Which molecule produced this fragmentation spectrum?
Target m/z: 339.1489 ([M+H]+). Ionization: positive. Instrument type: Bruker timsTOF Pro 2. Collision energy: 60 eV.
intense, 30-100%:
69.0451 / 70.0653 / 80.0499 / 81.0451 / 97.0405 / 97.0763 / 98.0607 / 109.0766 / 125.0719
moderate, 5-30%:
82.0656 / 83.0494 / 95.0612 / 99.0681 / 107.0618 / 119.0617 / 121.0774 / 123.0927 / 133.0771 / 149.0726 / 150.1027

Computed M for [M+H]+: 339.1489 - 1.0073 = 338.1416
Mass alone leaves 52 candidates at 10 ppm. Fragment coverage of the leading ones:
C13H16F2N8O +0.3 ppm, 100%
C23H18N2O -0.9 ppm, 100%
C15H22N4O3S +1.1 ppm, 100%
Tie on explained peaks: C15H22N4O3S vs C23H18N2O. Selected C15H22N4O3S at +1.1 ppm, RDBE 7.
Fragment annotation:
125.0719 C6H9N2O+, loss of C9H14N2O2S
109.0766 C6H9N2+, loss of C9H14N2O3S
98.0607 C5H8NO+, loss of C10H15N3O2S
97.0763 C5H9N2+, loss of C10H14N2O3S
97.0405 C4H5N2O+, loss of C11H18N2O2S
81.0451 C4H5N2+, loss of C11H18N2O3S
80.0499 C5H6N+, loss of C10H17N3O3S
70.0653 C4H8N+, loss of C11H15N3O3S
69.0451 C3H5N2+, loss of C12H18N2O3S
The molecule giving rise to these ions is CCn1cc(C2OCCCC2NS(=O)(=O)CC2(C#N)CC2)cn1 (C15H22N4O3S).
